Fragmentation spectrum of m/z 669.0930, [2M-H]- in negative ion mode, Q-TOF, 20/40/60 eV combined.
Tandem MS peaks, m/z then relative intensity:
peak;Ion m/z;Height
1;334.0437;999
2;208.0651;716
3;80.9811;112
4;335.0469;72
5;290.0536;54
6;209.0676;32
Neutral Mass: 335.0497
Precursor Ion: C24H33N2O12S4-
Fragments: 290.0536 C11H16NO4S2-, 208.0651 C7H14NO4S-, 80.9811 C4HS-
Formula: C12H17NO6S2
Rdbe: 5
Groups: carboxylic acid; methoxy; sulfonamide; morpholine; thiophene
Smiles: COCCC1COCCN1S(=O)(=O)c1cc(C(=O)O)cs1
Name: 5-{[3-(2-methoxyethyl)morpholin-4-yl]sulfonyl}thiophene-3-carboxylic acid
